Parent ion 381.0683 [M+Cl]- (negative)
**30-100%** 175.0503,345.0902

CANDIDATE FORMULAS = C17H18N2O4S (+0.5 ppm), C15H20F2N2OS2 (+1.1 ppm), C13H25F2O2PS2 (-3.7 ppm), C20H17F3S (-4.1 ppm), C10H21ClFN4O4P (+4.6 ppm); 50 CHNOPSFCl formulas within 5 ppm
FORMULA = C17H18N2O4S
NEUTRAL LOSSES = ClH (hydrogen chloride) to 345.0902
RDBE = 10
NAME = N-[3-(acetylamino)phenyl]-2-(benzylsulfonyl)acetamide
SMILES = CC(=O)Nc1cccc(NC(=O)CS(=O)(=O)Cc2ccccc2)c1
INSTRUMENT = Orbitrap ID-X
COLLISION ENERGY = 15% (normalized)
